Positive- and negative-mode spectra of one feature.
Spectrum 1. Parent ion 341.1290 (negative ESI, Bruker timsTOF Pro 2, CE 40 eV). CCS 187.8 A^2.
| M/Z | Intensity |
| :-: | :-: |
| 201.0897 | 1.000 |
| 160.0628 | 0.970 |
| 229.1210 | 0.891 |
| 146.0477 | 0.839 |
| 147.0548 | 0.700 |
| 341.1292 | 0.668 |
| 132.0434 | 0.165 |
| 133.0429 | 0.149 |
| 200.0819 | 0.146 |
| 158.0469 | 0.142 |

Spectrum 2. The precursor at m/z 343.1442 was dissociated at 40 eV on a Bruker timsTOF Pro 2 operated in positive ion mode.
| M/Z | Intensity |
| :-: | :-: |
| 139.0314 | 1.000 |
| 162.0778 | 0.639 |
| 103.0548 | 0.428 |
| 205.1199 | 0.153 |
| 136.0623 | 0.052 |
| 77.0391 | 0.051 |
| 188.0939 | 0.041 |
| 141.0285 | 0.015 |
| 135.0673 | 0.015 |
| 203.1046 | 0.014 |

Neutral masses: 342.1363 from 341.1290 as [M-H]-, 342.1369 from 343.1442 as [M+H]+.
Chemical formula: C17H19ClN6
Peak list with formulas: from the [M-H]- precursor, 229.1210 C11H13N6-; 201.0897 C9H9N6-; 160.0628 C7H6N5-; 147.0548 C6H5N5-; 146.0477 C6H4N5-
Which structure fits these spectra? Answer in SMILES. c1(N2CCN(C(C)c3ccccc3Cl)CC2)ncnc2nc[nH]c12
